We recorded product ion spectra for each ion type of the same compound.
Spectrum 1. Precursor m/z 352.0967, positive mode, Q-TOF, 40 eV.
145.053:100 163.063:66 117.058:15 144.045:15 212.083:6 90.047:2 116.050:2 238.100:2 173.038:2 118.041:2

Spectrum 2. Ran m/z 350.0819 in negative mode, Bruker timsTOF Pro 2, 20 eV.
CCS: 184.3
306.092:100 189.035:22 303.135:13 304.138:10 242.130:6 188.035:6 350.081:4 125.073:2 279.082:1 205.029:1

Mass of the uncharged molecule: 351.0894 from 352.0967 as [M+H]+, 351.0892 from 350.0819 as [M-H]-.
Formula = C15H17N3O5S
Fragments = from the [M+H]+ precursor, 163.063 C9H9NO2+, 145.053 C9H7NO+, 144.045 C9H6NO+, 117.058 C8H7N+
Name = 1-{[1-(2-methoxyethyl)-1H-pyrazol-4-yl]sulfonyl}-2,3-dihydro-1H-indole-7-carboxylic acid
Smiles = COCCn1cc(S(=O)(=O)N2CCc3cccc(C(=O)O)c32)cn1
